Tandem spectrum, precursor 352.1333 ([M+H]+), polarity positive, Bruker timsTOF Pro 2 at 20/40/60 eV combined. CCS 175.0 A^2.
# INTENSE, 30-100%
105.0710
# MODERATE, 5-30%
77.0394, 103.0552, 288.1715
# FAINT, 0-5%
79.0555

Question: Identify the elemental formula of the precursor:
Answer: C16H22N3O4S+
Question: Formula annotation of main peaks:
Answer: 105.0710 C8H9+, 103.0552 C8H7+, 79.0555 C6H7+, 77.0394 C6H5+
Question: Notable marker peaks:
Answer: 77.0394 = phenyl
Question: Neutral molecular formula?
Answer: C16H21N3O4S
Question: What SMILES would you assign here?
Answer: Cc1cccc(CS(=O)(=O)N2CC(C)OC(c3nc(C)no3)C2)c1
